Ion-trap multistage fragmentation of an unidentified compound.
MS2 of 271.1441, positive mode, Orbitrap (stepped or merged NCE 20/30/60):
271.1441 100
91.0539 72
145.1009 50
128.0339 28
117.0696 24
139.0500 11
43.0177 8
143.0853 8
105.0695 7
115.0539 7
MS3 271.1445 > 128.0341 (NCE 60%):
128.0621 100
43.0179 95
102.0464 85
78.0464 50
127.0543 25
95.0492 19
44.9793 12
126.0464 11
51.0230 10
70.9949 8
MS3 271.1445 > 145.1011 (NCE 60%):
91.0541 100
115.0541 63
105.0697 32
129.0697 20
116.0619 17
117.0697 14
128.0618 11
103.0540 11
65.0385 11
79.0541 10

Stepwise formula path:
C16H19N2O2+ -(C5H6N2O2)-> C11H13+
1. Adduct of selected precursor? [M+H]+
2. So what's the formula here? C16H18N2O2
3. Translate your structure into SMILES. Cc1cc(C(=O)N2CCC(Cc3ccccc3)C2)no1
